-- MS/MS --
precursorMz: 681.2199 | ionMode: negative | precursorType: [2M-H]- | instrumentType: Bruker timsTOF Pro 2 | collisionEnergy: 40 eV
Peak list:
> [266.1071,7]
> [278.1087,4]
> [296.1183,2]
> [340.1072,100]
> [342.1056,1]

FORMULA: C15H20ClN3O4
FRAGMENTS: 340.1072 C15H19ClN3O4-; 266.1071 C13H17ClN3O-
SMILES: Cn1cc(Cl)cc1C(=O)N1CCN(C2(C(=O)O)CCOC2)CC1
